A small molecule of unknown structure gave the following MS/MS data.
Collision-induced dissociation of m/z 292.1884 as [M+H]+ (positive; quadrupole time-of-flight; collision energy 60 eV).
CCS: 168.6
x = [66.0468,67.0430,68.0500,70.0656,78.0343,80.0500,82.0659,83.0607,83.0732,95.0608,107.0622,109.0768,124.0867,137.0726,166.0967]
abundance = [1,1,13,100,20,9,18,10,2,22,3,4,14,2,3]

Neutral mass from [M+H]+: 292.1884 - 1.0073 = 291.1811 Da.
Got 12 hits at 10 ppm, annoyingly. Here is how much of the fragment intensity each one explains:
C13H21N7O +1.3 ppm, 100%
C10H22FN7O2 -2.7 ppm, 90%
C11H26N5O2P -4.4 ppm, 90%
Selected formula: C13H21N7O (error +1.3 ppm, RDBE 7).
Reading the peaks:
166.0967 C8H12N3O+, loss of C5H10N4
124.0867 C6H10N3+, loss of C7H12N4O
109.0768 C6H9N2+, loss of C7H13N5O
95.0608 C5H7N2+, loss of C8H15N5O
83.0607 C4H7N2+, loss of C9H15N5O
82.0659 C5H8N+, loss of C8H14N6O
80.0500 C5H6N+, loss of C8H16N6O
70.0656 C4H8N+, loss of C9H14N6O; pyrrolinium (proline/pyrrolidine immonium)
68.0500 C4H6N+, loss of C9H16N6O
The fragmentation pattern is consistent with CCCCn1nnnc1CN1CCCC1c1noc(C)n1, formula C13H21N7O.
